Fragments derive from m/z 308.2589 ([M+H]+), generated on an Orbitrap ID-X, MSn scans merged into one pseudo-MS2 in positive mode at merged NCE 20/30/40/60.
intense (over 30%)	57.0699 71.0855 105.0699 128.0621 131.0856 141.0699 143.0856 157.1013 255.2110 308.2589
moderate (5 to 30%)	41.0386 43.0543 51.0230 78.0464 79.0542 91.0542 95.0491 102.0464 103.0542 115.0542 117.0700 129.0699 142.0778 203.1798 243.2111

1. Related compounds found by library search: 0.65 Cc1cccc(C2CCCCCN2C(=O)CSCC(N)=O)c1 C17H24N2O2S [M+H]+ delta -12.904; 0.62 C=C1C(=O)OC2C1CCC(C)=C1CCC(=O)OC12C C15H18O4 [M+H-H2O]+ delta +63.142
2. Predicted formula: C19H33NO2
3. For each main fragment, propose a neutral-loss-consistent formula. 255.2110 C19H27+; 143.0856 C11H11+; 105.0699 C8H9+
4. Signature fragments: 91.0542 = benzyl/tropylium, 57.0699 = butyl cation
5. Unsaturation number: 4
6. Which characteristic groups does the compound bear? alcohol, primary amine, benzene ring, long alkyl chain
7. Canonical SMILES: CCCCCCCCc1ccc(CCC(N)(CO)CO)cc1
8. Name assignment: Fingolimod
